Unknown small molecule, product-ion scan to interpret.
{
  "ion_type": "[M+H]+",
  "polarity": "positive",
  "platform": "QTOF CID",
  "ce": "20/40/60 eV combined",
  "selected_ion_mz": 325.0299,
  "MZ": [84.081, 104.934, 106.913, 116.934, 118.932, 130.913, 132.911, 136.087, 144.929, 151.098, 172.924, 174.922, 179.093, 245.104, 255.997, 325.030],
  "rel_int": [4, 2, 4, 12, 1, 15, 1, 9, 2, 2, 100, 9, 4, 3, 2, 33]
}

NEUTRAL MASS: 324.0222
PRECURSOR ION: C12H14BrN4O2+
FRAGMENTS: 245.104 C12H13N4O2+, 179.093 C8H11N4O+, 172.924 C5H2BrO2+, 136.087 C7H10N3+, 116.934 C3H2Br+, 84.081 C5H10N+
DIAGNOSTIC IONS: 84.081 = tetrahydropyridinium (piperidine type)
FORMULA: C12H13BrN4O2
SMILES: O=C(c1ccoc1Br)N1CCCCC1c1nc[nH]n1
